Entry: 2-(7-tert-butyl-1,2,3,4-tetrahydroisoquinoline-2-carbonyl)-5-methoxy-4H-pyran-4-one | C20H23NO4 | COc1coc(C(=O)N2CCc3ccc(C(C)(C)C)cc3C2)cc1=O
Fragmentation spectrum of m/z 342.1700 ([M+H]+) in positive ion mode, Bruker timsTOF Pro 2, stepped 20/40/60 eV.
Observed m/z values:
Intense, 30-100%	342.1719 [C20H24NO4+], 188.1439 [C13H18N+], 127.0397 [C6H7O3+]
Moderate, 5-30%	173.1204 [C12H15N+], 172.1125 [C12H14N+], 112.0160, 95.0136 [C5H3O2+]
Faint, 0-5%	286.1083 [C16H16NO4+], 182.0454 [C8H8NO4+], 158.0972 [C11H12N+], 123.0083 [C6H3O3+], 99.0449 [C5H7O2+], 84.0213 [C4H4O2+]
Ion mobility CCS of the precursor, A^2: 193.3
